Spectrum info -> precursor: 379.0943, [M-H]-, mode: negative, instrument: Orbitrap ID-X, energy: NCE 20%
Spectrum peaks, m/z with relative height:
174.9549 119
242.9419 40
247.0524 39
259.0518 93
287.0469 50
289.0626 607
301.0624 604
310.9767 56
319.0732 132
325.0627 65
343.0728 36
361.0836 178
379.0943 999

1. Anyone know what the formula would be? C19H21ClO6
2. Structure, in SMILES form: OCC1OC(c2ccc(Cl)c(Cc3ccc(O)cc3)c2)C(O)C(O)C1O
